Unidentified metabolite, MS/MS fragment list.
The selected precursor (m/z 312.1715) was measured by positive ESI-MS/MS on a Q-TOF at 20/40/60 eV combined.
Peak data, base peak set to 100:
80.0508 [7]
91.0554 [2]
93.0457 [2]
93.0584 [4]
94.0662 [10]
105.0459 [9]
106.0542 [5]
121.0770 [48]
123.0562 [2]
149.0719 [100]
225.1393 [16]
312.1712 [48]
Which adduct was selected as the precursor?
[M+H]+
Predicted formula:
C18H21N3O2
Q: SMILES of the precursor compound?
Cn1ncc(C(=O)N2CCOC(c3ccccc3)C2)c1C1CC1
